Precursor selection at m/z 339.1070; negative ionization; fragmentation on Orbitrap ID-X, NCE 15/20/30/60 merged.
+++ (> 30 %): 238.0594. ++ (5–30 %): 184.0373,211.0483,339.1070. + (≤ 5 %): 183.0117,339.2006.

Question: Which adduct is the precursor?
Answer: [M-H]-
Question: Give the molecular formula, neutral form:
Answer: C15H15F3N4O2
Question: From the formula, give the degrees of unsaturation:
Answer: 9
Question: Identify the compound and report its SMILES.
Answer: CC(CO)NC(=O)Nc1cnc(-c2cccc(C(F)(F)F)c2)cn1
